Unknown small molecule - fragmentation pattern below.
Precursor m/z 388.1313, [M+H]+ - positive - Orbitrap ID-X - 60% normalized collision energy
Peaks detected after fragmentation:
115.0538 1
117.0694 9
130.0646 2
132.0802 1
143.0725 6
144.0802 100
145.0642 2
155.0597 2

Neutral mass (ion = [M+H]+): 388.1313 - 1.0073 = 387.1240 Da.
Elemental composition C19H21N3O4S (-3.2 ppm, RDBE 11), picked from 62 formulas within 5 ppm.
Product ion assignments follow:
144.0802 C10H10N+, loss of C9H12N2O4S
143.0725 C10H9N+, loss of C9H13N2O4S
Portions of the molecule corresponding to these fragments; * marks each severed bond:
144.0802 *CCc1c[nH]c2ccccc12
143.0725 *CCc1c[nH]c2ccccc12
The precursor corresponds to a C19H21N3O4S species with structure COc1ccc(S(=O)(=O)NCCc2c[nH]c3ccccc23)cc1NC(C)=O.
